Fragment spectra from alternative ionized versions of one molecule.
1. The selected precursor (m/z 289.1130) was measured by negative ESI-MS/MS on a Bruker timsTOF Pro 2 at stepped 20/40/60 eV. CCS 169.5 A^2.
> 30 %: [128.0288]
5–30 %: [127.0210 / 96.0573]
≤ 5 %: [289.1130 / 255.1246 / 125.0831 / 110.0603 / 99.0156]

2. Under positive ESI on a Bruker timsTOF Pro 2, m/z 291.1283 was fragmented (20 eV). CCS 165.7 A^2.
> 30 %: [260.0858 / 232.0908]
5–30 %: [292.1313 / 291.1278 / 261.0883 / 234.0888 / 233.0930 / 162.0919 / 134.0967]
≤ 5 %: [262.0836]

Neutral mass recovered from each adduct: 290.1203 from 289.1130 as [M-H]-; 290.1210 from 291.1283 as [M+H]+.
Molecular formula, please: C14H18N4OS
What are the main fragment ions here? from the [M+H]+ precursor, 260.0858 C13H14N3OS+; 232.0908 C12H14N3S+; 162.0919 C10H12NO+; 134.0967 C9H12N+
Which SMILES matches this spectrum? CCc1nnc(SC(Cc2ccccc2)C(=O)NC)[nH]1
Name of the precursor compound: 2-[(5-ethyl-4H-1,2,4-triazol-3-yl)sulfanyl]-N-methyl-3-phenylpropanamide
